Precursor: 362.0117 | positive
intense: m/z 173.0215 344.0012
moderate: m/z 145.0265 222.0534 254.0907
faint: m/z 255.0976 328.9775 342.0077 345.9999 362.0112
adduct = [M+H]+
formula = C13H11BrF3N3O
precursor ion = C13H12BrF3N3O+
name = N-(4-bromo-3-ethyl-1H-pyrazol-5-yl)-3-(trifluoromethyl)benzamide
smiles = Brc1c(CC)n[nH]c1NC(=O)c1cccc(C(F)(F)F)c1
instrument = Bruker timsTOF Pro 2
collision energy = 40 eV
ccs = 171.7
